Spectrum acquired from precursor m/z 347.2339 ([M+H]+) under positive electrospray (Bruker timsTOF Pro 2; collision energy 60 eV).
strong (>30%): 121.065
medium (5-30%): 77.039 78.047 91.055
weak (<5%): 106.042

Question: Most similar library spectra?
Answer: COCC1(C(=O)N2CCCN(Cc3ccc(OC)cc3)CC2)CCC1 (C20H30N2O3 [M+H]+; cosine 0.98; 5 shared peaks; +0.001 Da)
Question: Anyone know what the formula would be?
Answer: C20H30N2O3
Question: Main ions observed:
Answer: 121.065 C8H9O+; 91.055 C7H7+; 78.047 C6H6+; 77.039 C6H5+
Question: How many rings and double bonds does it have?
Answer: 7
Question: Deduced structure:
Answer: COc1ccc(CN2CCCN(C(=O)CC3CCCCO3)CC2)cc1
